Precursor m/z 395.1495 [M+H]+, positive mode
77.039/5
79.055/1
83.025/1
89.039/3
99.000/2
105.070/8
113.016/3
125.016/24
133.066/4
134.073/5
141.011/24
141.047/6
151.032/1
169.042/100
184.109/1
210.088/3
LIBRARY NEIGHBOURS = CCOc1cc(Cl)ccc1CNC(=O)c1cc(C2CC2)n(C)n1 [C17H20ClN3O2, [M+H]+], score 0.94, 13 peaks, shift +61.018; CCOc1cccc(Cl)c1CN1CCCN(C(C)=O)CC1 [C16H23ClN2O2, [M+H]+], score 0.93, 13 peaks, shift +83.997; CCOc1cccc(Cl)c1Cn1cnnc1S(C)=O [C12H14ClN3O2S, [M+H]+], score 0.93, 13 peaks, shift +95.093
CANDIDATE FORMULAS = C18H29Cl2FN2S (+2.5 ppm), C18H23ClN4O4 (+3.7 ppm), C13H25F3N2O6S (+9.3 ppm); 147 CHNOPSFCl formulas within 10 ppm
FORMULA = C18H23ClN4O4
RDBE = 9
SMILES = CCOc1cc(Cl)ccc1CNC(=O)N1CC(C)OC(c2nc(C)no2)C1
INSTRUMENT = Bruker timsTOF Pro 2
COLLISION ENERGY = stepped 20/40/60 eV
CCS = 189.6
